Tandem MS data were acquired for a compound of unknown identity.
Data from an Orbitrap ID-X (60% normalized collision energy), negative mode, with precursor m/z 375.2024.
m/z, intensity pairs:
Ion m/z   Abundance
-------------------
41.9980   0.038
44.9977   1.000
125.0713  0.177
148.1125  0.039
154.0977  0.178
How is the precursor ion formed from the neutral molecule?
[M+HCOO]-
So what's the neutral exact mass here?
330.2056
Formula, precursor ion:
C19H27N4O4-
Assigned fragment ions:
154.0977 C7H12N3O-; 148.1125 C10H14N-; 125.0713 C6H9N2O-
Calculated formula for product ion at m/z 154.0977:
C7H12N3O-
Fragment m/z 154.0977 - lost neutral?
C12H15NO3
Any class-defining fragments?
41.9980 = cyanate
What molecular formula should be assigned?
C18H26N4O2
Rings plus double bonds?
8
Notes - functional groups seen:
lactam, tertiary amine, urea, benzene ring, piperazine
Inferred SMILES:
CC(C)(C)c1ccc(NC(=O)N2CC(N3CCNC(=O)C3)C2)cc1
